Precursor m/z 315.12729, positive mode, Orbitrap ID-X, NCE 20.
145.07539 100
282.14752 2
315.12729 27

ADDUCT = [M+H]+
NEUTRAL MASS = 314.1201
CANDIDATE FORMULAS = C12H23FO6S (+0.2 ppm), C16H18N4OS (-0.4 ppm), C15H20ClFN2O2 (+0.9 ppm), C8H22N6O3S2 (+1.7 ppm), C13H25ClFO3P (-4.4 ppm); 23 CHNOPSFCl formulas within 5 ppm
FORMULA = C16H18N4OS
PRECURSOR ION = C16H19N4OS+
CLASS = Benzimidazoles
SMILES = CCCc1cc(=O)nc(SCc2nc3ccccc3n2C)[nH]1
